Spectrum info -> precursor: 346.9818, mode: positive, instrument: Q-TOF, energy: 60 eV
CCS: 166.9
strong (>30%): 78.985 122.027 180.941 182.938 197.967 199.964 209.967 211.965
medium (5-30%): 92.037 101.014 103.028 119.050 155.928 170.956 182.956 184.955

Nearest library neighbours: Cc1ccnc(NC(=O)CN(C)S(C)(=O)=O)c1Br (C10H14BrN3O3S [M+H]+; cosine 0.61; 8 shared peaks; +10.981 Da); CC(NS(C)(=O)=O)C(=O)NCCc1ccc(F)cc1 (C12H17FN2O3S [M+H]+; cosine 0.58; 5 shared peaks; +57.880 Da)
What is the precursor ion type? [M+H]+
Neutral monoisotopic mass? 345.9735
From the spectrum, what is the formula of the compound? C10H11BrN4O3S
Report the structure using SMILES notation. CN(CC(=O)Nc1ccc(Br)c(C#N)n1)S(C)(=O)=O
